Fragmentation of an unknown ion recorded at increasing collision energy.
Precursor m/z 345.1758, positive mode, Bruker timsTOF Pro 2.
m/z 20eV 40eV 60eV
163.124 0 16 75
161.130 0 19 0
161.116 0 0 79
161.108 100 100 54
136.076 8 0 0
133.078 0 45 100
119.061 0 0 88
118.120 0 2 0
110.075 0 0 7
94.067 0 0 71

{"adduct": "[M+H]+", "fragments": "163.124 C10H15N2+; 161.108 C10H13N2+; 119.061 C7H7N2+", "formula": "C18H24N4OS", "smiles": "C1OCCN(Cc2ccc(N3CCCC3)nc2)C1c1nc(C)cs1", "name": "3-(4-methyl-1,3-thiazol-2-yl)-4-{[6-(pyrrolidin-1-yl)pyridin-3-yl]methyl}morpholine"}
